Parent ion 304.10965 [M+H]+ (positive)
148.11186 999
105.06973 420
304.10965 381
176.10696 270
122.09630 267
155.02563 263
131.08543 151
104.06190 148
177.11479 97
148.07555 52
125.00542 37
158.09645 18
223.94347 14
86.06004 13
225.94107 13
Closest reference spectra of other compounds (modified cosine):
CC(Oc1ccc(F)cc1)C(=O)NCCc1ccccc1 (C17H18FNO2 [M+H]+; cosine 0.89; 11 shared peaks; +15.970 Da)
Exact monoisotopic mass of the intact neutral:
303.1026
Formula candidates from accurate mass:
C7H16ClF2N7O2 (+0.5 ppm), C8H14FN9OS (-0.8 ppm), C17H18ClNO2 (-0.8 ppm), C11H13N9S (+3.0 ppm); 22 CHNOPSFCl formulas within 5 ppm
What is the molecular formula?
C17H18ClNO2
SMILES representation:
CC(Oc1ccccc1Cl)C(=O)NCCc1ccccc1
Name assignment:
2-(2-chlorophenoxy)-N-(2-phenylethyl)propanamide
Instrument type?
Orbitrap ID-X
Collision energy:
NCE 20
